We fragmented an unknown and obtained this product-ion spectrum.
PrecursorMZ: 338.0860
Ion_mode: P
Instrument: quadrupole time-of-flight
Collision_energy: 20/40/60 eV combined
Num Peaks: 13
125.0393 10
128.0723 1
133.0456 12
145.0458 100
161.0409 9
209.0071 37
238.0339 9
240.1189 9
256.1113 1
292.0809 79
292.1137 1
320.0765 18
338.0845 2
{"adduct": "[M+H]+", "neutral_mass": "337.0784", "formula": "C16H16FNO4S", "groups": "carboxylic acid, sulfonamide, benzene ring, piperidine, aryl fluoride", "smiles": "O=C(O)C1CCCN(S(=O)(=O)c2ccc3ccccc3c2F)C1", "name": "1-[(1-fluoronaphthalen-2-yl)sulfonyl]piperidine-3-carboxylic acid"}
